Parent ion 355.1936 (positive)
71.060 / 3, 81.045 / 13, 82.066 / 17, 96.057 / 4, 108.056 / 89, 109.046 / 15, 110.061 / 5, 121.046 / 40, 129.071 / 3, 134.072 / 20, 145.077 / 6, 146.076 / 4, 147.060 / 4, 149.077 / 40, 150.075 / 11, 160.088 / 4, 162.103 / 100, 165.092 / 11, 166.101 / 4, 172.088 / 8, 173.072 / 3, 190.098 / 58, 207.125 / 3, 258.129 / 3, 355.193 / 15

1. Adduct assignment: [M+H]+
2. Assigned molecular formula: C20H23FN4O
3. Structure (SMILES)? O=C(NCC1(c2ccc(F)cc2)CC1)C1CCN(c2cnccn2)CC1
4. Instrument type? Bruker timsTOF Pro 2
5. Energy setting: 40 eV
6. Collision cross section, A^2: 177.2
